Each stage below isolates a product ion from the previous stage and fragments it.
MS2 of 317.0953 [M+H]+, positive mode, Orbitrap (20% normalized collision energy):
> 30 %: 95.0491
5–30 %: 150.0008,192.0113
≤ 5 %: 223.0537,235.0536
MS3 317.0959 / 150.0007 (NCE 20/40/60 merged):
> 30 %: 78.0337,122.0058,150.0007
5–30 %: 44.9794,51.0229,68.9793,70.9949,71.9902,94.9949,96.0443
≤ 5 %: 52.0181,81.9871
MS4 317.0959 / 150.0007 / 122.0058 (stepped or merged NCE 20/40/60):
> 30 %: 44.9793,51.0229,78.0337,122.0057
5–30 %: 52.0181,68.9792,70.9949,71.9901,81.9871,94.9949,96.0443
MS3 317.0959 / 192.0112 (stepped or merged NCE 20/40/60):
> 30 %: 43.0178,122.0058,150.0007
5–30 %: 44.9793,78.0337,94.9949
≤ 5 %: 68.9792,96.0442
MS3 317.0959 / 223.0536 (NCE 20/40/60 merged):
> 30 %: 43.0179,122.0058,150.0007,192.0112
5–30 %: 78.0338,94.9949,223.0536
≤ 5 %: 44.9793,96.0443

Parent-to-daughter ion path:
C16H17N2O3S+, minus C9H13NO2 gives C7H4NOS+, minus CO gives C6H4NS+
C16H17N2O3S+, minus C7H11NO gives C9H6NO2S+
C16H17N2O3S+, minus C6H6O gives C10H11N2O2S+
Formula	C16H16N2O3S
Smiles	c1(C)ccc(CN(C)C(=O)c2c(-c3cccs3)noc2C)o1
